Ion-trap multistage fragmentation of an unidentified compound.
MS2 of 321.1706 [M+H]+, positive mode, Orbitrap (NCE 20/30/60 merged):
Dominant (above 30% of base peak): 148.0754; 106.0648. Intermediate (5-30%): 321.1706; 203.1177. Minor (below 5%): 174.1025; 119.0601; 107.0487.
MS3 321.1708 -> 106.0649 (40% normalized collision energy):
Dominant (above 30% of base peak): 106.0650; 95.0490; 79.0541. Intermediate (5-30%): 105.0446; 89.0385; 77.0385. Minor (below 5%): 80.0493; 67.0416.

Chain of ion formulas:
C19H21N4O+ -(C12H13N3O)-> C7H8N+
Which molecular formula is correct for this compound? C19H20N4O
What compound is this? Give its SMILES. CC(=O)Nc1ccc(CN2CC(n3cnc4ccccc43)C2)cc1
